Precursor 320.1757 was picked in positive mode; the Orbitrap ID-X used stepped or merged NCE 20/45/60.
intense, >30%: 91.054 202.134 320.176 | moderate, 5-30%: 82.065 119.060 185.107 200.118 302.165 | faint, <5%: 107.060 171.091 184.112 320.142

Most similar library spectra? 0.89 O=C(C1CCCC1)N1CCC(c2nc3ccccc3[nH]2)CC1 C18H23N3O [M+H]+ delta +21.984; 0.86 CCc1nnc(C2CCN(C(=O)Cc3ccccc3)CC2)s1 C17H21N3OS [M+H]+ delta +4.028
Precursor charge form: [M+H]+
Formula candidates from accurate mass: C20H21N3O (-0.1 ppm), C12H23ClFN7 (-1.0 ppm), C8H24F2N7O2P (-4.0 ppm); 11 CHNOPSFCl formulas within 5 ppm
Anyone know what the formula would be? C20H21N3O
Q: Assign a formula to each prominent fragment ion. 202.134 C12H16N3+, 185.107 C12H13N2+, 91.054 C7H7+
Do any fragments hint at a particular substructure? 91.054 = benzyl/tropylium
Compound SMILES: O=C(Cc1ccccc1)N1CCC(c2nc3ccccc3[nH]2)CC1
